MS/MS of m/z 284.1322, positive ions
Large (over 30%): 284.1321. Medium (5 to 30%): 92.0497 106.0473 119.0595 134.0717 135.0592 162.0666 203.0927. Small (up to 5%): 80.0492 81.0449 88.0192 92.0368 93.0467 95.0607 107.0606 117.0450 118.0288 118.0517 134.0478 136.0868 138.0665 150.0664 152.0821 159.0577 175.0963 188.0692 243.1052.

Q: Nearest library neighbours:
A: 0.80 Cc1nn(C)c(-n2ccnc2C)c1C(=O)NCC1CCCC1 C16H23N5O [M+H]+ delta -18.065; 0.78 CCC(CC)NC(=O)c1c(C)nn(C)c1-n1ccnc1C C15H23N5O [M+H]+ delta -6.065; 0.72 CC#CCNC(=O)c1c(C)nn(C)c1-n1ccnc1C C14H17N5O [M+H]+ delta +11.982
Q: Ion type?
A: [M+H]+
Q: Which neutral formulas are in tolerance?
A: C12H15F2N5O (+1.6 ppm), C12H23F2NS2 (+3.3 ppm), C8H22N5O2PS (+6.1 ppm), C12H18FN5S (-6.3 ppm), C13H24Cl2FN (-7.3 ppm); 18 CHNOPSFCl formulas within 10 ppm
Q: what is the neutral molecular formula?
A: C12H15F2N5O
Q: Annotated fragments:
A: 203.0927 C10H11N4O+, 162.0666 C8H8N3O+, 136.0868 C7H10N3+, 134.0717 C7H8N3+, 95.0607 C5H7N2+
Q: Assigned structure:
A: Cc1nn(C)c(-n2ccnc2C)c1C(=O)NCC(F)F
Q: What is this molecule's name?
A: N-(2,2-difluoroethyl)-1,3-dimethyl-5-(2-methyl-1H-imidazol-1-yl)-1H-pyrazole-4-carboxamide
Q: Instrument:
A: Bruker timsTOF Pro 2
Q: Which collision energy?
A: 20/40/60 eV combined
Q: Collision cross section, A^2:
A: 162.2
